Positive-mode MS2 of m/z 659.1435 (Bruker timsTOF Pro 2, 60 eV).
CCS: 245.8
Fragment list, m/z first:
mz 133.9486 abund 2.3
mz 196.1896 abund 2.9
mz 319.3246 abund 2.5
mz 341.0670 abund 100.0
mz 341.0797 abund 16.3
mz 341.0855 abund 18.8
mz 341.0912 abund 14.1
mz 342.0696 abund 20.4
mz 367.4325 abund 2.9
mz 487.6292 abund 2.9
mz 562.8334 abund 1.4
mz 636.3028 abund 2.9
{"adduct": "[2M+Na]+", "neutral_mass": "318.0771", "precursor_ion": "C32H30Cl2N4NaO6+", "formula": "C16H15ClN2O3", "rdbe": "10", "groups": "amide, benzene ring, aryl chloride", "smiles": "c1(-c2ccc(Cl)cc2)nc(CC(=O)NC2C3COCC32)co1"}
